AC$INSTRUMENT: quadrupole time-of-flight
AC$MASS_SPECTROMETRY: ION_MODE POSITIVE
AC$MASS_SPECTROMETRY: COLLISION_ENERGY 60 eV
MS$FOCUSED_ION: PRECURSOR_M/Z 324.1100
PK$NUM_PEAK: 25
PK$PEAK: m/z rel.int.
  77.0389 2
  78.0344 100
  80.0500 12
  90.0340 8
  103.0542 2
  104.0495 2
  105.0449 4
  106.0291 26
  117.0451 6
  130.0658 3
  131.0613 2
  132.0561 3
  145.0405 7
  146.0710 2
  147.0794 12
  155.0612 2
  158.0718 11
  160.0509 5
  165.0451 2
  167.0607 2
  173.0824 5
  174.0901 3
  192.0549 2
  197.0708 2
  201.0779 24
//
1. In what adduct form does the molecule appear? [M+H]+
2. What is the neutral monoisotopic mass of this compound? 323.1018
3. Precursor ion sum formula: C16H14N5O3+
4. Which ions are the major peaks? 201.0779 C10H9N4O+, 158.0718 C9H8N3+, 106.0291 C6H4NO+, 80.0500 C5H6N+, 78.0344 C5H4N+
5. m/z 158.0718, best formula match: C9H8N3+
6. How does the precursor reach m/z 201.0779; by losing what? C6H5NO2
7. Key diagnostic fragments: 77.0389 = phenyl
8. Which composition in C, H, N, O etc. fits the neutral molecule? C16H13N5O3
9. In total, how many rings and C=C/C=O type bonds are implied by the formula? 13
10. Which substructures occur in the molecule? carboxylic acid, amide, benzene ring, pyridine
11. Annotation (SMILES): Cc1nc(-c2cccc(NC(=O)c3ccc(C(=O)O)nc3)c2)n[nH]1
